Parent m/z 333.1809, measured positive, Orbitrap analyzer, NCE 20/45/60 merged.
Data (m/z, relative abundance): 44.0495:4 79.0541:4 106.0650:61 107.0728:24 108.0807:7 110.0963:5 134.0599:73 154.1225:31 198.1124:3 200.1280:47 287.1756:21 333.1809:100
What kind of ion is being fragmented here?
[M+H]+
Formula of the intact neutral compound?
C18H24N2O4
In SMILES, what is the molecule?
Cc1ccncc1CC(=O)N1CCC(C2CCC(C(=O)O)O2)CC1
